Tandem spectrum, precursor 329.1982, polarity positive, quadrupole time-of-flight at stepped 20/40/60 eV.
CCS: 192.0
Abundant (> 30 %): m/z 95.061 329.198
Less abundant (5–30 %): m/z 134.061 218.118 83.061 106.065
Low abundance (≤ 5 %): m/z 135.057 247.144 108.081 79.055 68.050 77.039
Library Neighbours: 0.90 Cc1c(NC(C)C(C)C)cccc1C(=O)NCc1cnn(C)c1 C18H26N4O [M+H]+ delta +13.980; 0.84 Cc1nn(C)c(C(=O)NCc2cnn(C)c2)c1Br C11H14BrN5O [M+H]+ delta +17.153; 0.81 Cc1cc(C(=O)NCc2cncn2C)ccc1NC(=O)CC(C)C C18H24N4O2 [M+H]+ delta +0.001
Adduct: [M+H]+
Neutral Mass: 328.1899
Formula: C18H24N4O2
Smiles: Cc1cc(C(=O)NCc2ccnn2C)ccc1NC(=O)CC(C)C
